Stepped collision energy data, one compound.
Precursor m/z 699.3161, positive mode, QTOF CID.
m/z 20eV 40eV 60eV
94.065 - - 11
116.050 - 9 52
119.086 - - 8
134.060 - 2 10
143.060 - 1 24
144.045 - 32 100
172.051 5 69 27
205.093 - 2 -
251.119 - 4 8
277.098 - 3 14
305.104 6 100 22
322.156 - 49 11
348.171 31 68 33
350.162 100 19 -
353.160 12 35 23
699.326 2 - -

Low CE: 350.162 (C19H20N5O2+) most intense. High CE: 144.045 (C9H6NO+) most intense.
ADDUCT	[2M+H]+
FRAGMENTS	350.162 C19H20N5O2+, 305.104 C17H13N4O2+, 172.051 C9H6N3O+, 144.045 C9H6NO+, 143.060 C9H7N2+, 134.060 C8H8NO+, 116.050 C8H6N+, 94.065 C6H8N+
FORMULA	C19H19N5O2
SMILES	n1nccn1-c1ccccc1C(=O)Nc1ccc(C(=O)NCC)cc1C
